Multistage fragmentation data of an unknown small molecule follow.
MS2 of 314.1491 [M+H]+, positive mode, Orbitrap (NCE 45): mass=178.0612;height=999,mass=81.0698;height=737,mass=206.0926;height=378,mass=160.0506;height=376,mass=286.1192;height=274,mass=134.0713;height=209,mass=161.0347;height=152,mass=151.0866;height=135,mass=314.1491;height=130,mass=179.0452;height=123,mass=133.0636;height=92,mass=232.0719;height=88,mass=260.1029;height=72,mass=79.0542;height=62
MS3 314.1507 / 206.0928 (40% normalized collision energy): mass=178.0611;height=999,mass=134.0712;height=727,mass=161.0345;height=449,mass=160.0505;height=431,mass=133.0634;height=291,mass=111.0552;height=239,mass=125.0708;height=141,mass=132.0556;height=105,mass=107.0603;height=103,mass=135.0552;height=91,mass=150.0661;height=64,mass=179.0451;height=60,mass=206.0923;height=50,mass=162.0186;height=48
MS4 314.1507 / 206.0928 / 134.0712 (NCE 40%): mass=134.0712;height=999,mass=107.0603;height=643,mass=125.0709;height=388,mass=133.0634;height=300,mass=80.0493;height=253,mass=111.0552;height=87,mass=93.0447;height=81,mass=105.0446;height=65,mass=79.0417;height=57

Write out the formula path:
C17H20N3O3+, minus C7H8O gives C10H12N3O2+, minus C3H4O2 gives C7H8N3+
1. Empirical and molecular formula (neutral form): C17H19N3O3
2. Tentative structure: CCOC(=O)c1cnn2ccc(NC(=O)C3CC=CCC3)cc12
